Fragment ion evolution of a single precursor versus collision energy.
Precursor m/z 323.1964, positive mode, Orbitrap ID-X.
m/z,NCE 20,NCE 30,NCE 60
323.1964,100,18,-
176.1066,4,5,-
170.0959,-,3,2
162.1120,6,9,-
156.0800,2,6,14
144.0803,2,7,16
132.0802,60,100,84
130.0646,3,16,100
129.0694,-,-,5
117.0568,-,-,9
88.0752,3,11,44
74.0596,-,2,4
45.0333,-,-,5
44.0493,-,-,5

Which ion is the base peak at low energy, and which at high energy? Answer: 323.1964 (C17H27N2O4+) and 130.0646 (C9H8N+), respectively.
In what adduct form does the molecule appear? [M+H]+. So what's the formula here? C17H26N2O4. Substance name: 1-[(2-HYDROXY-3-METHOXYPROPYL)(2-HYDROXYETHYL)AMINO]-3-(1H-INDOL-1-YL)PROPAN-2-OL. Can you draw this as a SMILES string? COCC(O)CN(CCO)CC(O)Cn1ccc2ccccc21.
